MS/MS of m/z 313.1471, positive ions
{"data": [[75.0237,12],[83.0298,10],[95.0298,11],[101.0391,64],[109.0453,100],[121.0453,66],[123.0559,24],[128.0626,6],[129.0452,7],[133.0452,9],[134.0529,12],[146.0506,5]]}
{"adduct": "[M+H]+", "formula": "C17H17FN4O", "fragments": "134.0529 C9H7F+; 133.0452 C9H6F+; 123.0559 C6H7N2O+; 121.0453 C8H6F+; 109.0453 C7H6F+; 101.0391 C8H5+; 95.0298 C6H4F+", "diagnostic_ions": "109.0453 = fluorobenzyl", "rdbe": "11", "smiles": "c1(C2(c3noc(-c4nn(C)cc4C)n3)CCC2)ccc(F)cc1", "instrument": "Bruker timsTOF Pro 2", "collision_energy": "60 eV"}
